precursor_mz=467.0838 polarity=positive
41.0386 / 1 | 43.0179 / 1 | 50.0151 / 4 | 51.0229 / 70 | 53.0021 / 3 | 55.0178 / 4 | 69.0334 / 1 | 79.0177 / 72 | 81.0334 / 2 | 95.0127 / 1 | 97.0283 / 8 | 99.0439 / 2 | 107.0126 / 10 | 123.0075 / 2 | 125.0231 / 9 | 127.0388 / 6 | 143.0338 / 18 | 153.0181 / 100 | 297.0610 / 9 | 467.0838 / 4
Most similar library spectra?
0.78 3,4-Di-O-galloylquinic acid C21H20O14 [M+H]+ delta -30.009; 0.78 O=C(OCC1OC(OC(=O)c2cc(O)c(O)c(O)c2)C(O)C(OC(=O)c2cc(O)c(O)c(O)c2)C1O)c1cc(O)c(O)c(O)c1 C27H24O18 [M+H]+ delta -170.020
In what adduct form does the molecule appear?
[M+H-H2O]+
What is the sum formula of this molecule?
C20H20O14
Q: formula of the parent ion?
C20H19O13+
Name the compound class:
Benzenoids > Benzene and substituted derivatives
Which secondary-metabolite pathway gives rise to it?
Shikimates and Phenylpropanoids; Phenolic acids (C6-C1)
Functional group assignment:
ester; phenol; alcohol; benzene ring
Can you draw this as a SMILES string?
O=C(OCC1OC(O)C(O)(COC(=O)c2cc(O)c(O)c(O)c2)C1O)c1cc(O)c(O)c(O)c1
Record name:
Hamamelitannin
Which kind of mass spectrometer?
Orbitrap ID-X, MSn scans merged into one pseudo-MS2
Energy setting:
merged NCE 15/20/40/60
